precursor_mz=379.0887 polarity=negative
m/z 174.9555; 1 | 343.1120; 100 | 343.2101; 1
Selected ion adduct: [M+Cl]-
MolecularFormula: C18H20N2O3S
What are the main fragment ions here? 343.1120 C18H19N2O3S-
Parent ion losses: ClH (hydrogen chloride) to 343.1120
Structure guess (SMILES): Cc1cccc(C(=O)Nc2ccc(S(=O)(=O)N3CCCC3)cc2)c1
Which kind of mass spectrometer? Orbitrap ID-X
Energy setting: 20% (normalized)
